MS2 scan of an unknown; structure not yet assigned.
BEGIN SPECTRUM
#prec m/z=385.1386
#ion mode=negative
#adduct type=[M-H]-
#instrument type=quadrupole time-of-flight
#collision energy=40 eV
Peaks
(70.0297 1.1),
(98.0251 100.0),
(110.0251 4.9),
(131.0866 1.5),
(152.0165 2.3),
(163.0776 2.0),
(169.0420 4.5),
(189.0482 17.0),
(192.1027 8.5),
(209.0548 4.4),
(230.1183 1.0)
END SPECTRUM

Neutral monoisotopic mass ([M-H]-): 385.1386 + 1.0073 = 386.1459 Da
Mass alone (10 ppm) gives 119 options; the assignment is C18H21F3N2O4, error +1.4 ppm, RDBE 8.
Product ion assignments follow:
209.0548 C7H8F3N2O2-, loss of C11H12O2
192.1027 C11H14NO2-, loss of C7H6F3NO2
189.0482 C7H7F2N2O2-, loss of C11H13FO2
169.0420 C7H6FN2O2-, loss of C11H14F2O2
110.0251 C5H4NO2-, loss of C13H16F3NO2
98.0251 C4H4NO2-, loss of C14H16F3NO2
Our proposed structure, Cc1cccc(CC(CNC(=O)C2CC(=O)N(CC(F)(F)F)C2)C(=O)O)c1, matches the formula C18H21F3N2O4.
